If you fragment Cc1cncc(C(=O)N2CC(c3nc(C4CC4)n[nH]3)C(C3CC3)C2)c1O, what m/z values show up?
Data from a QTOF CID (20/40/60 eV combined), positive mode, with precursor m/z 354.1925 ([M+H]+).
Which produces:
Product m/z, INTENSITY, assignment
110.0717, 0.06, C5H8N3+
136.0400, 0.25, C7H6NO2+
136.0875, 0.05, C7H10N3+
148.0877, 0.07, C8H10N3+
160.0877, 0.03, C9H10N3+
190.1348, 0.35, C11H16N3+
219.1609, 0.68, C12H19N4+
354.1935, 1.00, C19H24N5O2+
CCS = 186.8
